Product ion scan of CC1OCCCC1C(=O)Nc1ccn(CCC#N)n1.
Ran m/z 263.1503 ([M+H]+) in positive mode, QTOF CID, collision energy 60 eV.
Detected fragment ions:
       MZ      Int.       ion
   71.050        10    C4H7O+
   77.039        22     C6H5+
   79.030        10   C4H3N2+
   79.055        62     C6H7+
   80.050         7    C5H6N+
   81.046         6   C4H5N2+
   81.070        31     C6H9+
   82.040        63   C3H4N3+
   83.048        10    C5H7O+
   84.056        73   C3H6N3+
   94.040        20   C4H4N3+
   96.056        61   C4H6N3+
  110.035       100  C4H4N3O+
  120.056        32   C6H6N3+
  122.035        18  C5H4N3O+
  122.071         9   C6H8N3+
CCS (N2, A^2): 161.5
